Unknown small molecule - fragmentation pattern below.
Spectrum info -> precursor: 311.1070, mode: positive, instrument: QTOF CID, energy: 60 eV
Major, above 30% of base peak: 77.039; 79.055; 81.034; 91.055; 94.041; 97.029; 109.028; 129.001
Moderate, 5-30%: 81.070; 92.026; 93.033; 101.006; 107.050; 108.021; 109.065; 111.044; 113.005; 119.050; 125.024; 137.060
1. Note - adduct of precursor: [M+H]+
2. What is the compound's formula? C14H18N2O4S
3. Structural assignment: CCOc1ccc(OCC)c(S(=O)(=O)n2ccc(C)n2)c1
